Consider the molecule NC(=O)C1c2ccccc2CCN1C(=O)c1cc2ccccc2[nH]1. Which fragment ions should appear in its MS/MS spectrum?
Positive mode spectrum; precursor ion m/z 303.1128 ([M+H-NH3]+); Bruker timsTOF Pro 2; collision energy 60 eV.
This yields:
tall [over 30%]: 132.0817 89.0389 144.0457 116.0495 | medium [5 to 30%]: 105.0710 115.0534
CCS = 174.8
